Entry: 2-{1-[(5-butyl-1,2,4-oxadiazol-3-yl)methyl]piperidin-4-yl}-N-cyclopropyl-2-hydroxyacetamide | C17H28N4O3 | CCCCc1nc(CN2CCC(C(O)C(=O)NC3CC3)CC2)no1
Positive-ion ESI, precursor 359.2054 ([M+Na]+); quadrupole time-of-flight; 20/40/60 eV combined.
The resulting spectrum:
# + (<5%)
108.0796
# ++ (5-30%)
70.0649 / 83.0489 / 98.0969 / 126.0910 / 168.1032 / 359.2105
# +++ (>30%)
211.1445
